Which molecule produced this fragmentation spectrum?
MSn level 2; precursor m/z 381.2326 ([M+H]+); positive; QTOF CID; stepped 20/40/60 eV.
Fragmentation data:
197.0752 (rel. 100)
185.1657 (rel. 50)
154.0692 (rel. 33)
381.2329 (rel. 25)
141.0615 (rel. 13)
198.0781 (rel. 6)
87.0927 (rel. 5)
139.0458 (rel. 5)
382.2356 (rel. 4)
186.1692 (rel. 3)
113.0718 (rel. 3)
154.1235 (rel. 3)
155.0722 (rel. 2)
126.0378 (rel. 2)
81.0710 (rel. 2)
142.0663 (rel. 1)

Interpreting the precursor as [M+H]+ gives M = 381.2326 - 1.0073, i.e. 380.2253 Da.
We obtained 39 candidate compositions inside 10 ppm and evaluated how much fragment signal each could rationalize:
C19H32N4O2S +1.9 ppm, 90%
C11H28N10O5 +2.4 ppm, 82%
C18H34ClFN2O3 +3.0 ppm, 68%
C17H34FN2O4P +3.4 ppm, 69%
C12H29FN10OS +6.0 ppm, 90%
Result: C19H32N4O2S (+1.9 ppm, RDBE 6). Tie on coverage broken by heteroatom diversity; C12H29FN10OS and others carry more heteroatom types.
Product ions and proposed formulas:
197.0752 C9H13N2OS+, loss of C10H20N2O
185.1657 C10H21N2O+, loss of C9H12N2OS
154.0692 C8H12NS+, loss of C11H21N3O2
141.0615 C7H11NS+, loss of C12H22N3O2
87.0927 C4H11N2+, loss of C15H22N2O2S
Result: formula C19H32N4O2S, SMILES CCc1nc(CCNC(=O)N2CCN(C)C3(CCOCC3)CC2)sc1C
